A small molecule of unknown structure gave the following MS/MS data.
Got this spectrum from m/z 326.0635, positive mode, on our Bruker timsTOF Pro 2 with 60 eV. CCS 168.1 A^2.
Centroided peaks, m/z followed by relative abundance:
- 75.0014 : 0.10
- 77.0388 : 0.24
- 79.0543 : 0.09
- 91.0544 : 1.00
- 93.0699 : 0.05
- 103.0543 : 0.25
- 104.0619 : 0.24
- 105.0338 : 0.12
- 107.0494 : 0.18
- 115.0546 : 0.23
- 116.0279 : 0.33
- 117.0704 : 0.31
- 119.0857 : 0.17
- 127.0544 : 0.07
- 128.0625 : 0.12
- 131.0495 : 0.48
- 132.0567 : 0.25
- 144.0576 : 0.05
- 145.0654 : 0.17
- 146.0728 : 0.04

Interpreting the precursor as [M+H]+ gives M = 326.0635 - 1.0073, i.e. 325.0562 Da.
Mass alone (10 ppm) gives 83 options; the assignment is C13H15N3O3S2, error +2.3 ppm, RDBE 8.
Breaking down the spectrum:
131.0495 C9H7O+, loss of C4H9N3O2S2
117.0704 C9H9+, loss of C4H7N3O3S2
116.0279 C3H6N3S+, loss of C10H10O3S
104.0619 C8H8+, loss of C5H8N3O3S2
103.0543 C8H7+, loss of C5H9N3O3S2
91.0544 C7H7+, loss of C6H9N3O3S2; benzyl/tropylium
77.0388 C6H5+, loss of C7H11N3O3S2; phenyl
Result: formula C13H15N3O3S2, SMILES c1ccc2c(c1S(=O)(=O)Nc1nnc(C)s1)OC(C)(C)C2
